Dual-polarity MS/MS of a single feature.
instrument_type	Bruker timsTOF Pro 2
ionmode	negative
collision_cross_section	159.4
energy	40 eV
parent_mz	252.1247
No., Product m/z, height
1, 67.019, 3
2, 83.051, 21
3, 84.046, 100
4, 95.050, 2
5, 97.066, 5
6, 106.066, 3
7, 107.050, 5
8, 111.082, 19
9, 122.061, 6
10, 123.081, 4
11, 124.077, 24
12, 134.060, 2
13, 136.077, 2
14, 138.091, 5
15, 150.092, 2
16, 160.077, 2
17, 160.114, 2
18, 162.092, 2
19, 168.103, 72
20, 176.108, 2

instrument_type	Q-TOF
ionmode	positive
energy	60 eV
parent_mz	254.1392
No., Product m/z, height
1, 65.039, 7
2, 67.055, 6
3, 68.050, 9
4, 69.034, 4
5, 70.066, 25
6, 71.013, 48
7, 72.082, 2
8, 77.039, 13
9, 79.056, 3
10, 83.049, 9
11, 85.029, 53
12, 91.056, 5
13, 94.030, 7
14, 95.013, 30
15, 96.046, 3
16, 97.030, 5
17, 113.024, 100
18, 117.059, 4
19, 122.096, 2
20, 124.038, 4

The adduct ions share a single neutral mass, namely 253.1320 from 252.1247 as [M-H]-, 253.1319 from 254.1392 as [M+H]+.
Formula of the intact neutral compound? C13H19NO4
Key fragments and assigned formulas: from the [M-H]- precursor, 168.103 C9H14NO2-; 124.077 C7H10NO-; 111.082 C7H11O-; 84.046 C4H6NO-; 83.051 C5H7O-
Structure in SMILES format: O=C(O)C1CC1C(=O)N(CC1CCOC1)C1CC1
